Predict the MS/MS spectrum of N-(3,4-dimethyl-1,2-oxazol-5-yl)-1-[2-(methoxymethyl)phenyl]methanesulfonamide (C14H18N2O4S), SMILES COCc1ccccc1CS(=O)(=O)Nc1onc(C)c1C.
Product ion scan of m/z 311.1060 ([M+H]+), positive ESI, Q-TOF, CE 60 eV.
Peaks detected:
77.0391 [0.37] [C6H5+]
79.0552 [0.34] [C6H7+]
91.0557 [0.93] [C7H7+]
103.0556 [0.53] [C8H7+]
105.0709 [1.00] [C8H9+]
116.0627 [0.28] [C9H8+]
118.0649 [0.31]
129.0714 [0.44]
